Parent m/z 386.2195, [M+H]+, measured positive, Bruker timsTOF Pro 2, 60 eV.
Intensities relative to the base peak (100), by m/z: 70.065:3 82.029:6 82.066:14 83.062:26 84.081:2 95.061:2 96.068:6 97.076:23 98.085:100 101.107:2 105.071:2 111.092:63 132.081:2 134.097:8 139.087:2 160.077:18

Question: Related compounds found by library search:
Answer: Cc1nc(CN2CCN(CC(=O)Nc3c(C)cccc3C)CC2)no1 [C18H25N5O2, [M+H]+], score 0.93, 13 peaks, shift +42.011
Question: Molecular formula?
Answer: C20H27N5O3
Question: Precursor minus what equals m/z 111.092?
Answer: C14H17N3O3
Question: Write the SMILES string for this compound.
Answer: Cc1cc(NC(=O)CN2CCN(CC(=O)Nc3cccc(C)c3C)CC2)on1
